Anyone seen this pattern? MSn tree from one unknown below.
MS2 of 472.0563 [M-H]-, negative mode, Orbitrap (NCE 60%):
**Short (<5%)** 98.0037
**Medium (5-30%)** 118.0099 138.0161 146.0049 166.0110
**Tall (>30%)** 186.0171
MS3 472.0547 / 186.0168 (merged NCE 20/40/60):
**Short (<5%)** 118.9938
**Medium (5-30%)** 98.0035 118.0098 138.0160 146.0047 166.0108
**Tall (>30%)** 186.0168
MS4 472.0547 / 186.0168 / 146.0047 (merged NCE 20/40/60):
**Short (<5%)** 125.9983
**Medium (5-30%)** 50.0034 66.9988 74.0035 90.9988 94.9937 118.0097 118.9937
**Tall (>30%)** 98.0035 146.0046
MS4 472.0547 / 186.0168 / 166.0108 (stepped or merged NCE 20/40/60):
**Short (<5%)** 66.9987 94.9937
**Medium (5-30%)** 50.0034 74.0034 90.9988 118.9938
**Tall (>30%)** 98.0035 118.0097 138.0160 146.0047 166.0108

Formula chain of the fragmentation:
C20H12F6N3O2S-, minus C12H9F3N2OS gives C8H3F3NO-, minus F2H2 gives C8HFNO-
C20H12F6N3O2S-, minus C12H9F3N2OS gives C8H3F3NO-, minus FH gives C8H2F2NO-
Elemental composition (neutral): C20H13F6N3O2S
Connectivity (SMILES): CC(C#N)(COc1cc(C#N)ccc1C(F)(F)F)NC(=O)c1ccc(SC(F)(F)F)cc1
Identity: Monepantel
